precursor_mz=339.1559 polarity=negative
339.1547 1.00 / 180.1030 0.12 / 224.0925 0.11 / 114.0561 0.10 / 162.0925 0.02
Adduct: [M-H]-
Formula: C16H24N2O6
Precursor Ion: C16H23N2O6-
Class: Amino acids, peptides, and analogues
Smiles: N1(C(=O)CCCCC(=O)N2CCCC2C(=O)O)CCCC1C(=O)O
Name: Miridesap
Instrument: Orbitrap ID-X
Collision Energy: 20% (normalized)
